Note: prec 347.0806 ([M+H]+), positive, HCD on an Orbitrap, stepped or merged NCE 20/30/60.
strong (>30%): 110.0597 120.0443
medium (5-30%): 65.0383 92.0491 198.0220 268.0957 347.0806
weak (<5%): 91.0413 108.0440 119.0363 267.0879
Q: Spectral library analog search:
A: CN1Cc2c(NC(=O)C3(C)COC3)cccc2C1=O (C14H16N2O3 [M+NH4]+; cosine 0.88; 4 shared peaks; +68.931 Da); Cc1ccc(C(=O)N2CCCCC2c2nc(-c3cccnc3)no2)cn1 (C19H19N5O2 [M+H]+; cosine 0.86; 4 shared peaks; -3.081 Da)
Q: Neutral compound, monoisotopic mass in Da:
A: 346.0736
Q: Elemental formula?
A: C15H14N4O4S
Q: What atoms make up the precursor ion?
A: C15H15N4O4S+
Q: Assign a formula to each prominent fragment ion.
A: 268.0957 C14H12N4O2+; 267.0879 C14H11N4O2+; 198.0220 C8H8NO3S+; 120.0443 C7H6NO+; 92.0491 C6H6N+; 91.0413 C6H5N+
Q: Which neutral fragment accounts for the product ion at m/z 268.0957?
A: CH3O2S
Q: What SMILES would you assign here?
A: Cc1noc2ncc(NC(=O)c3cccc(NS(C)(=O)=O)c3)cc12
